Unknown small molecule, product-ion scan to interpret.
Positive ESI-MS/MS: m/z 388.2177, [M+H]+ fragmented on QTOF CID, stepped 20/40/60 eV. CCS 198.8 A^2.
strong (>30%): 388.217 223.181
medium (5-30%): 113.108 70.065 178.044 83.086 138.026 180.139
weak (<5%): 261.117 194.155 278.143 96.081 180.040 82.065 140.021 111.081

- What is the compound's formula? C20H29N5OS
- Connectivity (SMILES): Cn1cc(-c2csc(CN3CCC(NC(=O)C4CCCCC4)CC3)n2)cn1
